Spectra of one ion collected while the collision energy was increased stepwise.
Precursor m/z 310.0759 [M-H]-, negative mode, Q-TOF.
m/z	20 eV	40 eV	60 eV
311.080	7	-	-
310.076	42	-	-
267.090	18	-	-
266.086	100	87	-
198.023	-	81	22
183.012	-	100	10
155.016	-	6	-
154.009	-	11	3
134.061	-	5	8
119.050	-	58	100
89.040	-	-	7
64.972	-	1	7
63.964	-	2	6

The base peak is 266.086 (C13H16NO3S-) when the collision energy is low and 119.050 (C8H7O-) when it is high.
FRAGMENTS	266.086 C13H16NO3S-, 198.023 C8H8NO3S-, 183.012 C8H7O3S-, 154.009 C7H6O2S-, 119.050 C8H7O-
FORMULA	C14H17NO5S
SMILES	O=C(O)C1CCCN(S(=O)(=O)c2cccc3c2OCC3)C1
